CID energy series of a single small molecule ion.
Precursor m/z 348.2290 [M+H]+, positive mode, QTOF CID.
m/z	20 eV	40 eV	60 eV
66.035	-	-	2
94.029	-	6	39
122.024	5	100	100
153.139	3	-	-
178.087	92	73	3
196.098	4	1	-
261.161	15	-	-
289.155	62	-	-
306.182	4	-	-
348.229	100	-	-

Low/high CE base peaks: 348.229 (C19H30N3O3+) / 122.024 (C6H4NO2+).
FORMULA: C19H29N3O3
SMILES: CC(C)Cn1cccc(C(=O)N2CC(=O)N(C(C)C)C(C)(C)C2)c1=O
